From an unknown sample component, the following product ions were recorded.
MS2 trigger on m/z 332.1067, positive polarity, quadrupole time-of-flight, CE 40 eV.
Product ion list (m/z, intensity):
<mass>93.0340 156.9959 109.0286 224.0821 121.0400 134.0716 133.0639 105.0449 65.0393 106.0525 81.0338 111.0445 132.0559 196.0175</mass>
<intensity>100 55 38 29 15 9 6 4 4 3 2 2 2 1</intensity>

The [M+H]+ assignment implies a neutral mass of 332.1067 - 1.0073 = 331.0994 Da.
Got 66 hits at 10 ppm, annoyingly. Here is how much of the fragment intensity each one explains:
C16H17N3O3S +1.1 ppm, 100%
C16H15ClFN5 -1.7 ppm, 100%
C11H12F3N7O2 -3.1 ppm, 100%
Explained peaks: C16H17N3O3S ties C16H15ClFN5. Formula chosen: C16H17N3O3S (+1.1 ppm, RDBE 10).
Product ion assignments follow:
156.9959 C6H5O3S+, loss of C10H13N3
134.0716 C7H8N3+, loss of C9H10O3S
133.0639 C9H9O+, loss of C7H9N3O2S
105.0449 C6H5N2+, loss of C10H13NO3S
93.0340 C6H5O+, loss of C10H13N3O2S
Bond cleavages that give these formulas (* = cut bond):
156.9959 *Oc1ccc(S(*)(=O)=O)cc1
134.0716 *Nc1cc(C#N)cc(C)n1
133.0639 *c1ccc(OC(C)C)cc1
105.0449 *Nc1cc(*)cc(C)n1
In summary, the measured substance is c1(S(=O)(=O)Nc2cc(C#N)cc(C)n2)ccc(OC(C)C)cc1, of composition C16H17N3O3S.
